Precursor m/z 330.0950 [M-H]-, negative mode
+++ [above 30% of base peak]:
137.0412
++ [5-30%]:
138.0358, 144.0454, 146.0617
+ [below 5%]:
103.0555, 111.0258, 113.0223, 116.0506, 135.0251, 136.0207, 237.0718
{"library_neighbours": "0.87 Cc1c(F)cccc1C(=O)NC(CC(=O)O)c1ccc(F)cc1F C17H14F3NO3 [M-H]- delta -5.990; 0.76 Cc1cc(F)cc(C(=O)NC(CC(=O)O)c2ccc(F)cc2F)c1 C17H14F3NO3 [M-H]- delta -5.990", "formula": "C18H15F2NO3", "rdbe": "11", "smiles": "O=C(O)CC(NC(=O)C1Cc2ccccc21)c1ccc(F)cc1F", "name": "3-({bicyclo[4.2.0]octa-1,3,5-trien-7-yl}formamido)-3-(2,4-difluorophenyl)propanoic acid", "instrument": "Bruker timsTOF Pro 2", "collision_energy": "40 eV", "ccs": "177.9"}
